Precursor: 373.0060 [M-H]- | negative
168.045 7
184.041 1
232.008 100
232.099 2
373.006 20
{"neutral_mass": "374.0128", "formula": "C17H11ClN2O4S", "groups": "lactam, phenol, aniline nitrogen, sulfonamide, benzene ring, aryl chloride", "smiles": "O=C1Nc2ccc(S(=O)(=O)Nc3cc(Cl)ccc3O)c3cccc1c23", "instrument": "Bruker timsTOF Pro 2", "collision_energy": "20 eV", "ccs": "178.7"}
